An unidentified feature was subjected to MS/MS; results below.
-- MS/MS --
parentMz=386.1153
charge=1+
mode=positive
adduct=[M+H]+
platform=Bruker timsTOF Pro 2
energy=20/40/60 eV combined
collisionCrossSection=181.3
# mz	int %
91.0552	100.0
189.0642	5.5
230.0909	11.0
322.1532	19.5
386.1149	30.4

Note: [M+H]+ assumed; M = 386.1153 - 1.0073 = 385.1080 Da.
Formula: C17H18F3N3O2S, +2.2 ppm, RDBE 9 (one of 140 candidates at 10 ppm).
Going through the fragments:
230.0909 C10H11F3N3+, loss of C7H8O2S
189.0642 C8H8F3N2+, loss of C9H11NO2S
Observed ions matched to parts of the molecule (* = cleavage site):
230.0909 *N1CCN(c2ccc(C(F)(F)F)cn2)CC1
Note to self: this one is O=S(=O)(Cc1ccccc1)N1CCN(c2ccc(C(F)(F)F)cn2)CC1, C17H18F3N3O2S.
